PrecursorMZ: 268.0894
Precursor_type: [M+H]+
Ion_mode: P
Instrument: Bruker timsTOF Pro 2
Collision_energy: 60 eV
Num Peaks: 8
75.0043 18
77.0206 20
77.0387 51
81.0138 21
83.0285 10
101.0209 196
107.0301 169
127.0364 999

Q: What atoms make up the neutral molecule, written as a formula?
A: C12H11F2N3O2
Q: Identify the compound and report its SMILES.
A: CC(NC(=O)Cc1c(F)cccc1F)c1ncon1
